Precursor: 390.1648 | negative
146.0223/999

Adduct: [M+HCOO]-
Formula: C16H22F3N3O2
Precursor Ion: C17H23F3N3O4-
Fragments: 146.0223 C6H3F3N-
Smiles: CC(C)CN1CCOC(CNC(=O)c2cccnc2C(F)(F)F)C1
Instrument: Bruker timsTOF Pro 2
Collision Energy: 40 eV
Ccs: 186.9
